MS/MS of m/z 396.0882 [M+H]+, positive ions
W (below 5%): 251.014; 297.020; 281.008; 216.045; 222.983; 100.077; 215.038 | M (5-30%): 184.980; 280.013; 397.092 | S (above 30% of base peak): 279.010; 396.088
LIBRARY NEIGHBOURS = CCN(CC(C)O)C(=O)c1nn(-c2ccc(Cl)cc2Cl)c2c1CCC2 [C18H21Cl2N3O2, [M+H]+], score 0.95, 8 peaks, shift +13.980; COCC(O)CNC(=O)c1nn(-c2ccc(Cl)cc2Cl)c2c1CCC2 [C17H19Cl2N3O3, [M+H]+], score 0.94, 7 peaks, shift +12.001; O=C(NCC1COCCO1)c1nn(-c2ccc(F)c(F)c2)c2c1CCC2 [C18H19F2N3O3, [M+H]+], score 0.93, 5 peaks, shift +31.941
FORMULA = C18H19Cl2N3O3
PRECURSOR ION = C18H20Cl2N3O3+
SMILES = CN(C(=O)c1nn(-c2ccc(Cl)cc2Cl)c2c1CCC2)C1COCC1O
INSTRUMENT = Bruker timsTOF Pro 2
COLLISION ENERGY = stepped 20/40/60 eV
CCS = 192.8
